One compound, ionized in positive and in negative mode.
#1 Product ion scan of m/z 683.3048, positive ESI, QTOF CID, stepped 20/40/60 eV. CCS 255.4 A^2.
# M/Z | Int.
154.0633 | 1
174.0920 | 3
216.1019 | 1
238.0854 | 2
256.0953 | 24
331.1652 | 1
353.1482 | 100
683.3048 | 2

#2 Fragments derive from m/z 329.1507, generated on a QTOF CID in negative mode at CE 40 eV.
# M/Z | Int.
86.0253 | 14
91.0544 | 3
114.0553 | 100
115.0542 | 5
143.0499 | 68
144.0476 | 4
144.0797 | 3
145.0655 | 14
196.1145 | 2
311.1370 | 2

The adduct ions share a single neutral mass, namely 330.1578 from 683.3048 as [2M+Na]+; 330.1580 from 329.1507 as [M-H]-.
FORMULA: C18H22N2O4
FRAGMENTS: from the [2M+Na]+ precursor, 353.1482 C18H22N2NaO4+, 256.0953 C13H15NNaO3+, 174.0920 C11H12NO+
SMILES: CC(=O)N1CCc2ccccc2C1CC(=O)N(CC(=O)O)C1CC1
